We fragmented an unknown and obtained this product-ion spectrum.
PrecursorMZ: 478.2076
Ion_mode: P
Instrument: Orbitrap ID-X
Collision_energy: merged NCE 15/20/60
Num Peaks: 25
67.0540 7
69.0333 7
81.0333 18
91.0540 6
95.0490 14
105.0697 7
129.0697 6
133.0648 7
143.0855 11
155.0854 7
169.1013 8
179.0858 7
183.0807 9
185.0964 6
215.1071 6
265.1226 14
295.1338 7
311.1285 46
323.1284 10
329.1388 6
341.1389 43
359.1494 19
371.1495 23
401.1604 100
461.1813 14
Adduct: [M+NH4]+
Formula: C24H28O9
Name: Teucryeminone
Smiles: CC(=O)OCC12C(=O)CC(C)C3(CC(c4ccoc4)OC3=O)C1CCC(OC(C)=O)C21CO1
Main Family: Lamiaceae
